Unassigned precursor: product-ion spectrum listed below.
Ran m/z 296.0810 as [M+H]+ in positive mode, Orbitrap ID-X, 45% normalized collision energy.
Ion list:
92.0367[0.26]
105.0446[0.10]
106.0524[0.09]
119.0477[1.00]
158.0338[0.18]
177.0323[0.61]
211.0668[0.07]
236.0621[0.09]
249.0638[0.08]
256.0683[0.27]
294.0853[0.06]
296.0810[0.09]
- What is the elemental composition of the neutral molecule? C14H9F4N3
- Resolved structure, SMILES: N#Cc1ccc(NCc2cc(F)cc(C(F)(F)F)c2)cn1
